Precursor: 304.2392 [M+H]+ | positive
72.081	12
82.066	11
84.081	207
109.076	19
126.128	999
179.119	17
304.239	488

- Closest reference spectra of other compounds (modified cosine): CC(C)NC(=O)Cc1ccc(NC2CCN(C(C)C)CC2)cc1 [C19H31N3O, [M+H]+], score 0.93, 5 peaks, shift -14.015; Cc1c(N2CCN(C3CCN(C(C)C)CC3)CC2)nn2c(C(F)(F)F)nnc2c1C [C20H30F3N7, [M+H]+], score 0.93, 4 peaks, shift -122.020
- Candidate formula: C18H29N3O
- Substructure-indicative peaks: 84.081 = tetrahydropyridinium (piperidine type)
- List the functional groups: amide; tertiary amine; aniline nitrogen; benzene ring; piperidine
- Proposed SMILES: C1CN(C(C)C)CCC1Nc1cccc(NC(=O)CCC)c1
- Which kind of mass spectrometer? Bruker timsTOF Pro 2
- Which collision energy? stepped 20/40/60 eV
- CCS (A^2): 173.5
